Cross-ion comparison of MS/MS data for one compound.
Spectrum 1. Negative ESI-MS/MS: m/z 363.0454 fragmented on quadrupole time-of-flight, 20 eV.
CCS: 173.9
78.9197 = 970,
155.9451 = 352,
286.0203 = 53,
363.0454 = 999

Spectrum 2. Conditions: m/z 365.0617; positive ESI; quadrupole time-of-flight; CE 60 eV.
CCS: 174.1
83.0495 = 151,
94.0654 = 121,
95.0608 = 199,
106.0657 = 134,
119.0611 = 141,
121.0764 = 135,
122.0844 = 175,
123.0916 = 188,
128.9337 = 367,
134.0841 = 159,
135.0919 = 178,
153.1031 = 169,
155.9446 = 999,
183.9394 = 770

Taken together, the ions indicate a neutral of 364.0527 from 363.0454 as [M-H]-, 364.0544 from 365.0617 as [M+H]+.
- Assigned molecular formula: C15H17BrN4O2
- Exercise: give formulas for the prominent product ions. from the [M-H]- precursor, 155.9451 C5H3BrN-; 78.9197 Br-
- Molecular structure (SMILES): Cn1nccc1C1OCCC1CNC(=O)c1ccncc1Br
